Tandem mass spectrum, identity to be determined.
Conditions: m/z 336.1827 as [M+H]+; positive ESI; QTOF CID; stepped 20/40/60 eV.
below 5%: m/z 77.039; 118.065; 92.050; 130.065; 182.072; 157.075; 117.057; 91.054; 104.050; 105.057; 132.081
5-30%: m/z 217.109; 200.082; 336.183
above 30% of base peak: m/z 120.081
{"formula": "C19H21N5O", "groups": "urea; benzene ring; pyridine; pyrazole", "smiles": "Cc1cnccc1CCNC(=O)Nc1nn(C)cc1-c1ccccc1"}
